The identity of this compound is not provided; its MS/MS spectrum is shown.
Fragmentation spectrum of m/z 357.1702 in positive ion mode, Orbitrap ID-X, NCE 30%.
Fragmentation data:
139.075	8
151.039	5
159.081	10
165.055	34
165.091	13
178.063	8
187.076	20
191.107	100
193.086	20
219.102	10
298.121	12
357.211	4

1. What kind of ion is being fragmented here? [M+H]+
2. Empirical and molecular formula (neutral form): C21H24O5
3. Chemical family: Stilbenes
4. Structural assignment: COc1cc(CC=C)cc(C(C)C(=O)c2ccc(OC)c(OC)c2)c1O
5. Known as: Carinatone
